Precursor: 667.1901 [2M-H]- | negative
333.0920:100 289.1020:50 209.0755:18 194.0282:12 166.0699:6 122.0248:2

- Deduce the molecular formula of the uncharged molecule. C16H18N2O4S
- Which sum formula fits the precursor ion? C32H35N4O8S2-
- Main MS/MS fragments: 209.0755 C10H13N2OS-; 166.0699 C9H12NS-
- Structure, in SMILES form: Cc1nc(C2CCCC2)sc1C(=O)NCc1ccc(C(=O)O)o1
- Which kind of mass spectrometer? Bruker timsTOF Pro 2
- CE: stepped 20/40/60 eV
- CCS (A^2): 254.8
